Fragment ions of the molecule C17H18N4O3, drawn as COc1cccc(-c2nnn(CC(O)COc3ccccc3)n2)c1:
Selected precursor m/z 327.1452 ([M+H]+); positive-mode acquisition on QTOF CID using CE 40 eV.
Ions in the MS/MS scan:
  Peak m/z     Height        ion
--------------------------------
   134.061      100.0
   149.071       95.3
   105.071       69.2      C8H9+
    77.039       58.4      C6H5+
   108.057       43.9
   107.050       33.3     C7H7O+
    79.055       25.2      C6H7+
   120.057       23.5
    95.050       18.9     C6H7O+
    91.055       15.7      C7H7+
   177.078       12.6   C8H9N4O+
   103.055       10.6      C8H7+
   133.065        9.7     C9H9O+
   121.065        9.4     C8H9O+
   119.050        5.9     C8H7O+
   117.045        5.5
